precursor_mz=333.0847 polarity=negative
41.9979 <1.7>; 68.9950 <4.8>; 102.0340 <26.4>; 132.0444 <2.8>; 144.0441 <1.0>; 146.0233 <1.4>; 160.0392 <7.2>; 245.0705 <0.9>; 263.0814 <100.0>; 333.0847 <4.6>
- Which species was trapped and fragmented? [M-H]-
- How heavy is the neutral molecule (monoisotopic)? 334.0929
- Formula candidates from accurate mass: C10H10F4N8O (+1.8 ppm), C17H13F3N2O2 (-2.8 ppm), C13H19ClN2O6 (-3.6 ppm), C12H25ClFO3PS (-4.4 ppm), C19H17ClF2O (-4.9 ppm); 47 CHNOPSFCl formulas within 5 ppm
- MolecularFormula: C17H13F3N2O2
- Which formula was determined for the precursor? C17H12F3N2O2-
- Fragment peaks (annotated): 263.0814 C16H11N2O2-, 160.0392 C9H6NO2-, 102.0340 C7H4N-
- Substructures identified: amide, alcohol, nitrile, benzene ring, trifluoromethyl
- Which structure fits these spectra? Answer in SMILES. N#Cc1cccc(C(=O)NCC(O)(c2ccccc2)C(F)(F)F)c1
- Instrument: Orbitrap ID-X
- Collision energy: NCE 15/20/60 merged
